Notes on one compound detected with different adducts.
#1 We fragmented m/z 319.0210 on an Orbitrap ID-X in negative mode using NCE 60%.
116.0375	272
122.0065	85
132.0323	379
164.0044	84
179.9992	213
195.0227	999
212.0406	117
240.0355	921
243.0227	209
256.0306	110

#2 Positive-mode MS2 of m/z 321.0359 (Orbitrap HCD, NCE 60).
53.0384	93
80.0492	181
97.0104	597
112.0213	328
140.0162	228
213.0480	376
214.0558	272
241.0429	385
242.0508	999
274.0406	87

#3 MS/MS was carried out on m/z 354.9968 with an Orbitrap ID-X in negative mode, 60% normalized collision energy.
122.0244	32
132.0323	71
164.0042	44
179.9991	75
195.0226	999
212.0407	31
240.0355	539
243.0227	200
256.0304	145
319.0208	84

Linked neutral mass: 320.0283 from 319.0210 as [M-H]-; 320.0286 from 321.0359 as [M+H]+; 320.0274 from 354.9968 as [M+Cl]-
- Neutral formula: C14H12N2O3S2
- Which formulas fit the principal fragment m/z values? from the [M-H]- precursor, 240.0355 C13H8N2OS-; 164.0044 C7H4N2OS-; 122.0065 C6H4NS-
- SMILES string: CS(=O)(=O)c1ccc(Nc2nc(-c3ccoc3)cs2)cc1
